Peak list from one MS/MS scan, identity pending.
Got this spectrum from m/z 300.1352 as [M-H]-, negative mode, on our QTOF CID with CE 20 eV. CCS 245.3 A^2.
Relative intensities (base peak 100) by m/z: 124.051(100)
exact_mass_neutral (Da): 301.1426. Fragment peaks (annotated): 124.051 C5H6N3O-. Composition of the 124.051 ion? C5H6N3O-. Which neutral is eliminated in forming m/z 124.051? C11H12O2. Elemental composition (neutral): C16H19N3O3. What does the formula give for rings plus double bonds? 9. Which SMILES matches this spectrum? CCC(CNC(=O)c1cnn(C)c1)(C(=O)O)c1ccccc1.
